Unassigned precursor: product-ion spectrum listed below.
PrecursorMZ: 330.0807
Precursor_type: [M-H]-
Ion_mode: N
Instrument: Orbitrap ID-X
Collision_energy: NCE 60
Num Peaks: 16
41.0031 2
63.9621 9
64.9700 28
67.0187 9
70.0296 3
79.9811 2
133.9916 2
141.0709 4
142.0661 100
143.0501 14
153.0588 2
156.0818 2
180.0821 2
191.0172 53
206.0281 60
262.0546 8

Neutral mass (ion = [M-H]-): 330.0807 + 1.0073 = 331.0880 Da.
33 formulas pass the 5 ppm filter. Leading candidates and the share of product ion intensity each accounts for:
C8H19FN5O4PS +0.1 ppm, 100%
C9H19ClFN5O3S -0.4 ppm, 100%
C17H17NO4S +0.4 ppm, 100%
C11H18N5O3PS +3.6 ppm, 100%
Equal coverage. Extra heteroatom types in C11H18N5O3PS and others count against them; C17H17NO4S stands (+0.4 ppm, RDBE 10).
MS2 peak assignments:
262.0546 C13H12NO3S-, loss of C4H4O
206.0281 C10H8NO2S-, loss of C7H8O2
191.0172 C10H7O2S-, loss of C7H9NO2
67.0187 C4H3O-, loss of C13H13NO3S
64.9700 HO2S-, loss of C17H15NO2
63.9621 O2S-, loss of C17H16NO2
Give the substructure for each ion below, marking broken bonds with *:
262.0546 *C(C)(O)CNS(=O)(=O)c1cccc2ccccc12
206.0281 *NS(=O)(=O)c1cccc2ccccc12
191.0172 *S(=O)(=O)c1cccc2ccccc12
67.0187 *c1ccco1
The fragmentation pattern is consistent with CC(O)(CNS(=O)(=O)c1cccc2ccccc12)c1ccco1, formula C17H17NO4S.
